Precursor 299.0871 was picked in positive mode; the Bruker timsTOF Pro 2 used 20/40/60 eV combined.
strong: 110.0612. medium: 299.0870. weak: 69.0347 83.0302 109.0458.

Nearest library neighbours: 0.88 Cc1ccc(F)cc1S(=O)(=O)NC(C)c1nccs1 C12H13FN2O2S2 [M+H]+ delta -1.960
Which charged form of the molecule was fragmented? [M+H]+
Enter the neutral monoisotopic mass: 298.0787
Which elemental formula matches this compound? C13H15FN2O3S
What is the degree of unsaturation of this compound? 7
Molecular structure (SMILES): Cc1cc(S(=O)(=O)NCc2nc(C)c(C)o2)ccc1F
